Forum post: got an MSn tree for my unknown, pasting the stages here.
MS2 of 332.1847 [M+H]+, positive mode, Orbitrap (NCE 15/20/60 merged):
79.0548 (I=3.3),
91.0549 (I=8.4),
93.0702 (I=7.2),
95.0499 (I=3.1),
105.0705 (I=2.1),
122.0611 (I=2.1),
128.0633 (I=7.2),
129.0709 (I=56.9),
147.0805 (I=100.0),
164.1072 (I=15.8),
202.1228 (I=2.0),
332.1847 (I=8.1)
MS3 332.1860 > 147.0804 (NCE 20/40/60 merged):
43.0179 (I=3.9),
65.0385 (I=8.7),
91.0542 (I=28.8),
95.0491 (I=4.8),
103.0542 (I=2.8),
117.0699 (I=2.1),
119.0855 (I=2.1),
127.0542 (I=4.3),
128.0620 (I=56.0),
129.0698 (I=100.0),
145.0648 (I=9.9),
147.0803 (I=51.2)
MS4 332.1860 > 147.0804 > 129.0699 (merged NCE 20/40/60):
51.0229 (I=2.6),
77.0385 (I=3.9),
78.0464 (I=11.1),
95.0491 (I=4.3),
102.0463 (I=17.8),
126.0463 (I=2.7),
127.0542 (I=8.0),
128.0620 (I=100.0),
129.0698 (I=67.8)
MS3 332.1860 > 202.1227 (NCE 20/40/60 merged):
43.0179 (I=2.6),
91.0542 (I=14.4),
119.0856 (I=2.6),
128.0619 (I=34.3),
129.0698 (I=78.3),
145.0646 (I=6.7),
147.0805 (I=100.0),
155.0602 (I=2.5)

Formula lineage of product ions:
C19H26NO4+ -(C9H15NO3)-> C10H11O+ -(H2O)-> C10H9+
C19H26NO4+ -(C6H10O3)-> C13H16NO+
FORMULA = C19H25NO4
SMILES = CC(C)c1ccccc1C(=O)NC1CCOC2(C1)CC(C(=O)O)C2
